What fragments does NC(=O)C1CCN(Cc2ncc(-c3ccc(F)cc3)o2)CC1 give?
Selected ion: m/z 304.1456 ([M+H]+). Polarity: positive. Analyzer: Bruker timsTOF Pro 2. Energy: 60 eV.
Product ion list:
75.0221	13.7
96.0808	47.7
98.0600	63.8
101.0390	35.7
112.0757	28.2
121.0447	100.0
123.0246	22.1
141.1022	46.6
CCS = 174.7
